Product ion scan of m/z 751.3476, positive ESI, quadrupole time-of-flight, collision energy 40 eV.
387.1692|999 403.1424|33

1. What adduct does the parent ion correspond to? [2M+Na]+
2. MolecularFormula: C22H24N2O3
3. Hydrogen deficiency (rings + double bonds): 12
